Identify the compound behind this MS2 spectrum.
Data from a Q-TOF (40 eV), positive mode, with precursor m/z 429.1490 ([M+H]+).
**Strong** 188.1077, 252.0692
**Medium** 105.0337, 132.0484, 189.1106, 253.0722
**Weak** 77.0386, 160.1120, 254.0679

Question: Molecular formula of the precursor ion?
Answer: C22H25N2O5S+
Question: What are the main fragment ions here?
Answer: 252.0692 C12H14NO3S+; 132.0484 C5H10NOS+; 105.0337 C7H5O+
Question: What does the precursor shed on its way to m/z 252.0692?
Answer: C10H11NO2
Question: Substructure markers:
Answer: 105.0337 = benzoyl; 77.0386 = phenyl
Question: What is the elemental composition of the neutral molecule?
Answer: C22H24N2O5S
Question: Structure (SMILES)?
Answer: O=C(OCC(=O)N1CCc2ccccc21)c1ccc(S(=O)(=O)N2CCCCC2)cc1
